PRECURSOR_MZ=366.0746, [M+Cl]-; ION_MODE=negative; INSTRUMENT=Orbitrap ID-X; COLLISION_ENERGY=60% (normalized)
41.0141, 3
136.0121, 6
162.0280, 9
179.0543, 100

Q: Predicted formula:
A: C13H13F4N5O
Q: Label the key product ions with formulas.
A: 179.0543 C5H6F3N4-; 162.0280 C5H3F3N3-
Q: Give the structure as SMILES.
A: Cc1cccc(NC(=O)NC(C)c2nc(C(F)(F)F)n[nH]2)c1F
